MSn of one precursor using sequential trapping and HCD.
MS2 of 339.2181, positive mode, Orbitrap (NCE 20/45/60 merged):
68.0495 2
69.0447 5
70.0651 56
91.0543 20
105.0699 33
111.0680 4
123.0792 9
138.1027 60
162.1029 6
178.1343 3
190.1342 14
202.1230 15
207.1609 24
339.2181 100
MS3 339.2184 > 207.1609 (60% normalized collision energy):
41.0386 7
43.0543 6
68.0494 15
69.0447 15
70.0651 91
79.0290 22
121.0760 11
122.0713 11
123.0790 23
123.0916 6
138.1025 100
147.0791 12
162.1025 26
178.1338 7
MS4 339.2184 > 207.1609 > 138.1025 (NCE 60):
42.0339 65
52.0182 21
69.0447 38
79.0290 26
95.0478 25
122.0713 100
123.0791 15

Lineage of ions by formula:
C20H27N4O+ -(C9H8O)-> C11H19N4+ -(C4H7N)-> C7H12N3+
Selected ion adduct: [M+H]+. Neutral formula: C20H26N4O. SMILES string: CC(C)c1nccc(NC2CCN(C(=O)CCc3ccccc3)C2)n1.
